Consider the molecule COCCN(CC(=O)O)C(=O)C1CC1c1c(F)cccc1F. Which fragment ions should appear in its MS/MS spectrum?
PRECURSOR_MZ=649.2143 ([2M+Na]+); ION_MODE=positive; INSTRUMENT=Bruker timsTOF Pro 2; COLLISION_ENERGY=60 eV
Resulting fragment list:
MID (5-30%): m/z 73.030; 89.060; 110.059; 221.038
HIGH (above 30% of base peak): m/z 156.064
